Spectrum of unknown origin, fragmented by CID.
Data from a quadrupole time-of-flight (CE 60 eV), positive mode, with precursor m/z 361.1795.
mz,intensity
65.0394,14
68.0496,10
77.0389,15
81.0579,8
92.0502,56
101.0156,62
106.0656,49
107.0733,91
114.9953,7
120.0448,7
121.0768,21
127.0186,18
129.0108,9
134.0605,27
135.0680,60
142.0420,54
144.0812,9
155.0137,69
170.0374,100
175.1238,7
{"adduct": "[M+H]+", "formula": "C19H25ClN4O", "smiles": "COc1ncc(C(C)NC2CCN(Cc3ccccn3)CC2)cc1Cl"}
